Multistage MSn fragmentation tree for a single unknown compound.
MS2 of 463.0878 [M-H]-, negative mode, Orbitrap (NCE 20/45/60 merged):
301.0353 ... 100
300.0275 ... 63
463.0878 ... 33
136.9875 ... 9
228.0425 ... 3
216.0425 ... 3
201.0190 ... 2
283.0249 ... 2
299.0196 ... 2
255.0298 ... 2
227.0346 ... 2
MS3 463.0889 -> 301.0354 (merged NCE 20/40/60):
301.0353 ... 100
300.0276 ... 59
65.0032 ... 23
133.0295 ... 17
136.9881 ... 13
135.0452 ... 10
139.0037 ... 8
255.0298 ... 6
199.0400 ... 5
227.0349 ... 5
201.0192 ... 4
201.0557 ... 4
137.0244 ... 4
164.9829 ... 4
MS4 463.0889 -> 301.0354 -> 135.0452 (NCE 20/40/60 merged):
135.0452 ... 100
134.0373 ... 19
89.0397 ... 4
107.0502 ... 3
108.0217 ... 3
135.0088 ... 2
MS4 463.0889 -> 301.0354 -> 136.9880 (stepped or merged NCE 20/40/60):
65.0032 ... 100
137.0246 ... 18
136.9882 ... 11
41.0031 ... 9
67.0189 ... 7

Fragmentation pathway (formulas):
C21H19O12- -(C6H10O5)-> C15H9O7- -(C7H2O5)-> C8H7O2-
Question: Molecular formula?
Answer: C21H20O12
Question: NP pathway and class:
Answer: Shikimates and Phenylpropanoids / Flavonoids
Question: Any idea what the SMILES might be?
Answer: O=c1cc(-c2ccc(O)c(O)c2)oc2cc(OC3OC(CO)C(O)C(O)C3O)c(O)c(O)c12
Question: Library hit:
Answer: 6-Hydroxyluteolin 7-glucoside
